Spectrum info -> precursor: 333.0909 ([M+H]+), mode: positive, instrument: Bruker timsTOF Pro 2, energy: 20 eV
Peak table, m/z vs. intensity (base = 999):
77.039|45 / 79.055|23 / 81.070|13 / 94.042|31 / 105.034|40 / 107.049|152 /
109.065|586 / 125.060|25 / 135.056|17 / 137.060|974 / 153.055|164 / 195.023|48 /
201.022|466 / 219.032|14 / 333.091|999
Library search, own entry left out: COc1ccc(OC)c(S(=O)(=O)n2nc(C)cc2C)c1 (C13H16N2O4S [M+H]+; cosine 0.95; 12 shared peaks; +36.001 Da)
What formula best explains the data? C16H16N2O4S
Fragment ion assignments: 201.022 C8H9O4S+, 195.023 C8H7N2O2S+, 137.060 C8H9O2+, 109.065 C7H9O+, 107.049 C7H7O+, 105.034 C7H5O+, 94.042 C6H6O+, 77.039 C6H5+
Which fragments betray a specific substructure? 77.039 = phenyl
Number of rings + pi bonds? 10
Structure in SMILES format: COc1ccc(OC)c(S(=O)(=O)n2c(C)nc3ccccc32)c1
